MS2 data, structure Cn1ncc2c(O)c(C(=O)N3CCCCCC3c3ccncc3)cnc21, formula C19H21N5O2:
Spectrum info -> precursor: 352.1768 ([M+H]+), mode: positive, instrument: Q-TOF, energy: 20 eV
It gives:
352.1778 999 C19H22N5O2+
177.1395 878 C11H17N2+
176.1314 114 C11H16N2+
257.1403 87 C14H17N4O+
334.1671 63 C19H20N5O+
176.0462 22 C8H6N3O2+
